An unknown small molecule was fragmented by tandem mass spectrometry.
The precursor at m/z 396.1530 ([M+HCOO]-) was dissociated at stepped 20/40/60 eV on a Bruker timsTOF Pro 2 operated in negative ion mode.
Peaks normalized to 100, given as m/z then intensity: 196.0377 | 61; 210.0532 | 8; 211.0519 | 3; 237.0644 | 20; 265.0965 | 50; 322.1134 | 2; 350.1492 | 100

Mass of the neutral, [M+HCOO]- basis: 396.1530 - 44.9982 = 351.1548 Da
Elemental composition C18H20F3N3O (-3.0 ppm, RDBE 9), picked from 52 formulas within 10 ppm.
Main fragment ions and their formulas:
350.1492 C18H19F3N3O-, loss of formic acid from the adduct (CH2O2)
265.0965 C14H12F3N2-, loss of C5H9NO3
237.0644 C12H8F3N2-, loss of C7H13NO3
210.0532 C11H7F3N-, loss of C8H14N2O3
196.0377 C10H5F3N-, loss of C9H16N2O3
Product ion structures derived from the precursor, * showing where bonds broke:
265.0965 *C1CCCN1c1cc(C(F)(F)F)nc2ccccc12
237.0644 *CCN(*)c1cc(C(F)(F)F)nc2ccccc12
196.0377 *c1cc(C(F)(F)F)nc2ccccc12
Our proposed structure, CCCNC(=O)C1CCCN1c1cc(C(F)(F)F)nc2ccccc12, matches the formula C18H20F3N3O.
